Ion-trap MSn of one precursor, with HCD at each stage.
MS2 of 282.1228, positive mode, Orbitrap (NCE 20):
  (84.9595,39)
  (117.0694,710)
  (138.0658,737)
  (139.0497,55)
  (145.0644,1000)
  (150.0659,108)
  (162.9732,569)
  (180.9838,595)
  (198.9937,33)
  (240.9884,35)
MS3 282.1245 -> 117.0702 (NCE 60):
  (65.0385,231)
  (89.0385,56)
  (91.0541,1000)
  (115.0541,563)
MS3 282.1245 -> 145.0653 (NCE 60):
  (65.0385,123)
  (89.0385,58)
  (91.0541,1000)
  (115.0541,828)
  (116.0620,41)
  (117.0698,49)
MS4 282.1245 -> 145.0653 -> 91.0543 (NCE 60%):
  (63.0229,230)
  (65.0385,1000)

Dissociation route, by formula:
C16H16N3O2+ -(C7H7N3O2)-> C9H9+
C16H16N3O2+ -(C6H7N3O)-> C10H9O+ -(C3H2O)-> C7H7+
1. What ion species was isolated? [M+H-H2O]+
2. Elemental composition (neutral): C16H17N3O3
3. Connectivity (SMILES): Cc1cc(C(=O)NCC(Cc2ccccc2)C(=O)O)ncn1
